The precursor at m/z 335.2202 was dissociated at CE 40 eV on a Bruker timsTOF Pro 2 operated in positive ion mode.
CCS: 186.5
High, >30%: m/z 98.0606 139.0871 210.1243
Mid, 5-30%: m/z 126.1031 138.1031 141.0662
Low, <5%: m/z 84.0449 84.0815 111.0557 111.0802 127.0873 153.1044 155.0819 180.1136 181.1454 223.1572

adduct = [M+H]+
formula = C16H26N6O2
smiles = CC(C)c1nnc(C2CN(Cc3nnc(C(C)C)n3C)CCO2)o1
name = 4-{[4-methyl-5-(propan-2-yl)-4H-1,2,4-triazol-3-yl]methyl}-2-[5-(propan-2-yl)-1,3,4-oxadiazol-2-yl]morpholine
